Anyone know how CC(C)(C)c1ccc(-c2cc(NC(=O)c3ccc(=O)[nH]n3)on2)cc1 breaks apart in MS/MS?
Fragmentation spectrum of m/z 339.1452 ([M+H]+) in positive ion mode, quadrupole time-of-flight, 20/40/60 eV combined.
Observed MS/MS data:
ProductMz | intensity
122.036 | 119
123.021 | 85
142.066 | 69
157.089 | 189
172.113 | 207
180.041 | 138
200.108 | 676
339.146 | 1000
